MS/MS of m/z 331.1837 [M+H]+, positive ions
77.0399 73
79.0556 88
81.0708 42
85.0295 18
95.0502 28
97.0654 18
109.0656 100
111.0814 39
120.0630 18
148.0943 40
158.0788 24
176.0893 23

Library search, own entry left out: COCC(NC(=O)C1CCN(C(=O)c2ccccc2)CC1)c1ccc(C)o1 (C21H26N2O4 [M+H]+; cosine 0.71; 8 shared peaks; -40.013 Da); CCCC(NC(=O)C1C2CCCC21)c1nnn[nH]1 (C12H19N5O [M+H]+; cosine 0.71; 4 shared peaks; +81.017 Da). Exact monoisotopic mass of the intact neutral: 330.1755. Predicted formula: C16H24F2N2O3. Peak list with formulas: 176.0893 C8H12F2NO+, 158.0788 C8H10F2N+, 148.0943 C7H12F2N+, 120.0630 C5H8F2N+, 111.0814 C7H11O+, 97.0654 C6H9O+, 85.0295 C4H5O2+, 81.0708 C6H9+. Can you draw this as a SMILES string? C(=O)(NC(COC)c1ccc(C)o1)C1CCN(CC(F)F)CC1. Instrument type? Bruker timsTOF Pro 2. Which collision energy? 60 eV. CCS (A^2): 178.7.
